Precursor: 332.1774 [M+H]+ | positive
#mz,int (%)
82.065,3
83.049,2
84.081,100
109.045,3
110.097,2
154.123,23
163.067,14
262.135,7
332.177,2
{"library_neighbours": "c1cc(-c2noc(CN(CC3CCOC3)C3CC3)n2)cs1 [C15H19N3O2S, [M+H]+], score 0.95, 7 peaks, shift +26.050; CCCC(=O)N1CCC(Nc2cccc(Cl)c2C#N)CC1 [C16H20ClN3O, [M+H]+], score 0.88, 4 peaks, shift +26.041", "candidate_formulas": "C18H22FN3O2 (+1.6 ppm), C10H21N9O4 (-4.6 ppm), C13H28F2NO4P (-6.9 ppm), C11H27F2N5S2 (+7.6 ppm), C15H26FN3O2S (-8.6 ppm); 34 CHNOPSFCl formulas within 10 ppm", "formula": "C18H22FN3O2", "fragments": "262.135 C14H17FN3O+; 163.067 C9H8FN2+; 154.123 C9H16NO+; 84.081 C5H10N+; 82.065 C5H8N+", "smiles": "Cc1ccc(-c2noc(CN(CC3CCOC3)C3CC3)n2)cc1F", "instrument": "Bruker timsTOF Pro 2", "collision_energy": "stepped 20/40/60 eV", "ccs": "181.3"}
